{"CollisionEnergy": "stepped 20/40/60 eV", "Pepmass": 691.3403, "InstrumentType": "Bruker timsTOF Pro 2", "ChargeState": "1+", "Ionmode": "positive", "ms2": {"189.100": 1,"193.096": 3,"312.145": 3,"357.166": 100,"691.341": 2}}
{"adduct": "[2M+Na]+", "formula": "C15H22N6O3", "smiles": "Cc1cc(Cn2nnc(C(=O)NC(C)(C(N)=O)C(C)C)c2C)on1", "name": "2,3-dimethyl-2-({5-methyl-1-[(3-methyl-1,2-oxazol-5-yl)methyl]-1H-1,2,3-triazol-4-yl}formamido)butanamide"}
